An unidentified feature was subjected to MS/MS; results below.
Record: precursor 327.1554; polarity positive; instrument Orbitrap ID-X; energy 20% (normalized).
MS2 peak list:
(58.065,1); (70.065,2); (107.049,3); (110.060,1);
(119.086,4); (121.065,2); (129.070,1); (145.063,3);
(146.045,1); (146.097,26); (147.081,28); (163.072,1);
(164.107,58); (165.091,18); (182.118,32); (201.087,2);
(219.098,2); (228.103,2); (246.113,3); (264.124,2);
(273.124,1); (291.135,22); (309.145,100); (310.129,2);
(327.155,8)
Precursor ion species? [M+H]+
Neutral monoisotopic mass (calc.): 326.1478
What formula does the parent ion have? C15H23N2O6+
What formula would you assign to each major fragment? 309.145 C15H21N2O5+, 291.135 C15H19N2O4+, 182.118 C10H16NO2+, 165.091 C10H13O2+, 164.107 C10H14NO+, 147.081 C10H11O+, 146.097 C10H12N+, 119.086 C9H11+
Which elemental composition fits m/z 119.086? C9H11+
Neutral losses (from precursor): H2O (water) to 309.145; H4O2 (two waters) to 291.135
Neutral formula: C15H22N2O6
Ring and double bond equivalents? 6
Assigned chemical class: Carboxylic acids and derivatives / Amino acids, peptides, and analogues
What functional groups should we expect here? carboxylic acid, amide, ketone, alcohol, primary amine
Inferred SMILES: CC(NC(=O)C(N)CC(O)C(=O)O)C(O)C12CC1CC=CC2=O
